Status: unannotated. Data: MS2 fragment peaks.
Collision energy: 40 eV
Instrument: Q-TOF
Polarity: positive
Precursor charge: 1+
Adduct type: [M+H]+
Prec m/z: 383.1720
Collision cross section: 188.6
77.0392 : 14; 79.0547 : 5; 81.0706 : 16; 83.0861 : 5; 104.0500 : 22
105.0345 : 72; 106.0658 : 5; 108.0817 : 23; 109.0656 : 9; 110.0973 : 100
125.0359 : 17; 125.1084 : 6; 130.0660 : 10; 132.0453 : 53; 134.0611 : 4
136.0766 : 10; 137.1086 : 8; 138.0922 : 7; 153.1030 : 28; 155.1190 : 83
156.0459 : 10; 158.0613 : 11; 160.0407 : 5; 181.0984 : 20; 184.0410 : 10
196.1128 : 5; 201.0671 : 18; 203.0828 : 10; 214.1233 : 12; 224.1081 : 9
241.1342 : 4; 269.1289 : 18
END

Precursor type [M+H]+; M(neutral) = 383.1720 - 1.0073 = 382.1647 Da.
92 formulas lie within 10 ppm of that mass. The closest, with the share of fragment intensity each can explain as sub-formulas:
C13H22N10O2S -0.2 ppm, 97%
C20H22N4O4 +1.6 ppm, 100%
C14H23N8O3P +4.3 ppm, 100%
Candidate C20H22N4O4 preferred (+1.6 ppm, RDBE 12); candidates such as C14H23N8O3P achieve the same coverage only with more heteroatom kinds.
Key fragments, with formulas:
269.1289 C16H17N2O2+, loss of C4H6N2O2
181.0984 C9H13N2O2+, loss of C11H10N2O2
155.1190 C8H15N2O+, loss of C12H8N2O3
153.1030 C8H13N2O+, loss of C12H10N2O3
132.0453 C8H6NO+, loss of C12H17N3O3
110.0973 C7H12N+, loss of C13H11N3O4
108.0817 C7H10N+, loss of C13H13N3O4
105.0345 C7H5O+, loss of C13H18N4O3
104.0500 C7H6N+, loss of C13H17N3O4
Rough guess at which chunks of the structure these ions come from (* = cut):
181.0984 *N1CC(=O)NC(=O)C12CCCCC2
This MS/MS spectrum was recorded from Cc1noc(-c2ccccc2)c1NC(=O)N1CC(=O)NC(=O)C12CCCCC2, which has the formula C20H22N4O4.
